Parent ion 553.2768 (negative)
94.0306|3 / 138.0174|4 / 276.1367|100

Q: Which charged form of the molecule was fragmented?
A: [2M-H]-
Q: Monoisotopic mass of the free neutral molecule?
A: 277.1426
Q: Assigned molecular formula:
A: C14H19N3O3
Q: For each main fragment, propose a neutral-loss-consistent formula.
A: 276.1367 C14H18N3O3-
Q: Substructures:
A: amide, tertiary amine, pyridine, piperidine, morpholine
Q: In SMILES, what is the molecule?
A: CN1CCC2OCCN(C(=O)c3cncc(O)c3)C2C1
Q: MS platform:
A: Bruker timsTOF Pro 2
Q: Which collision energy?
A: 60 eV
Q: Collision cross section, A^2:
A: 227.4
